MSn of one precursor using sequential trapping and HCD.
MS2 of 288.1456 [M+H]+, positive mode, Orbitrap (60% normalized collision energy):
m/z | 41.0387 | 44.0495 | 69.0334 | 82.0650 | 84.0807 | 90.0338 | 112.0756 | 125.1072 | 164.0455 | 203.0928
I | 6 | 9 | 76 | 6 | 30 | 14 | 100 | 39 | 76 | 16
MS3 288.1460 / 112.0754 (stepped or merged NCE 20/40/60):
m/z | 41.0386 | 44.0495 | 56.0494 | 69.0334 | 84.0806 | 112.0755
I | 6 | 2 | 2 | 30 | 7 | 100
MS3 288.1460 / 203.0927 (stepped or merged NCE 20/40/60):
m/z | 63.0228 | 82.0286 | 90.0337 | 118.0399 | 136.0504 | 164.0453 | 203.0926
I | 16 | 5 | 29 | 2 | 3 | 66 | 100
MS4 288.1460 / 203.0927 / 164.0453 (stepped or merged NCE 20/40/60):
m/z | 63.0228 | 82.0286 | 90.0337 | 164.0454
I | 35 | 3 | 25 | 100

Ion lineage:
C14H18N5O2+, minus C8H8N4O gives C6H10NO+
C14H18N5O2+, minus C4H7NO gives C10H11N4O+
1. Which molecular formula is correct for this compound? C14H17N5O2
2. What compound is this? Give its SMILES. CN(CCN1CCCC1=O)C(=O)c1cccc2ncnn12
